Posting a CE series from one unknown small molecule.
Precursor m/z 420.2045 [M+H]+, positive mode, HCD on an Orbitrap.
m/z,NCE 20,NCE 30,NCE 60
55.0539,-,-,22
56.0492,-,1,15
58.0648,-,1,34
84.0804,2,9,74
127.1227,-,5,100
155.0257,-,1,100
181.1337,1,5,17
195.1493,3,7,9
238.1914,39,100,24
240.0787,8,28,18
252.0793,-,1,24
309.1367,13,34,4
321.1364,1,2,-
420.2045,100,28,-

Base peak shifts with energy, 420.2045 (C22H31ClN3O3+) first, then 127.1227 (C7H15N2+) at the top of the ramp.
formula	C22H30ClN3O3
name	3-{4-[2-(3-CHLORO-4-METHOXYPHENYL)ACETYL]-1,4-DIAZEPAN-1-YL}-1-(CYCLOPROPYLMETHYL)PYRROLIDIN-2-ONE
smiles	COc1ccc(CC(=O)N2CCCN(C3CCN(CC4CC4)C3=O)CC2)cc1Cl
